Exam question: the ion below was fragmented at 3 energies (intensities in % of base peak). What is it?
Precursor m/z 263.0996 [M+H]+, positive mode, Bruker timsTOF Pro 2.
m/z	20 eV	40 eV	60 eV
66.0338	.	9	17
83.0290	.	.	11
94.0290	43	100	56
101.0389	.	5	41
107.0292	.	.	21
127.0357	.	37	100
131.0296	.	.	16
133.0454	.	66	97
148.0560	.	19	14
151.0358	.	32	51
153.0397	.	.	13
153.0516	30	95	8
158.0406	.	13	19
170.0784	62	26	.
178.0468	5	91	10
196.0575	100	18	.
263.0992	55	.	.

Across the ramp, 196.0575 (C10H8F2NO+) is the base peak at the low end and 127.0357 (C7H5F2+) at the high end.
Elemental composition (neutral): C14H12F2N2O. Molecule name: 5,8-difluoro-2-(1H-pyrrole-2-carbonyl)-1,2,3,4-tetrahydroisoquinoline. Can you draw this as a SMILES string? O=C(c1ccc[nH]1)N1CCc2c(F)ccc(F)c2C1.
